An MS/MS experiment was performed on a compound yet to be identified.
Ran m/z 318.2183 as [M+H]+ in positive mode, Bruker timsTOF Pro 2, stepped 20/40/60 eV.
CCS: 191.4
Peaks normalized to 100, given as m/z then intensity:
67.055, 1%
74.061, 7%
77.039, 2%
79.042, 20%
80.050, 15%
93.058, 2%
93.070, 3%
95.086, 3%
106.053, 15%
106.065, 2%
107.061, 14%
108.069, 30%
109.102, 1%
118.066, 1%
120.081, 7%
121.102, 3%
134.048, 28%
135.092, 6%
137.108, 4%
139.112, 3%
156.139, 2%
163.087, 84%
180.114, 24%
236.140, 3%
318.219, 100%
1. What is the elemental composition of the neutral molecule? C18H27N3O2
2. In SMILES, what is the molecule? CCC(NC(=O)NC1CCOC2(CCCC2)C1)c1ccncc1
